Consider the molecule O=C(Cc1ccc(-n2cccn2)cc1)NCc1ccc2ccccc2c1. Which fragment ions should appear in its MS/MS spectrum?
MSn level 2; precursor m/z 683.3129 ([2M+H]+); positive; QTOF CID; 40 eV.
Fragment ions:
Strong: [342.1605 [C22H20N3O+]]
Medium: [141.0709 [C11H9+]]
Weak: [185.0729 [C11H9N2O+]	214.1001]
